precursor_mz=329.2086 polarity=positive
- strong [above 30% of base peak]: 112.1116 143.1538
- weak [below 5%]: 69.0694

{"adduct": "[M+H]+", "formula": "C17H24N6O", "fragments": "143.1538 C8H19N2+, 112.1116 C7H14N+, 69.0694 C5H9+", "smiles": "CC1CN(C)CCC1N(C)C(=O)Nc1cnn(-c2ccccc2)n1", "name": "1-(1,3-dimethylpiperidin-4-yl)-1-methyl-3-(2-phenyl-2H-1,2,3-triazol-4-yl)urea", "instrument": "Orbitrap ID-X", "collision_energy": "NCE 30"}
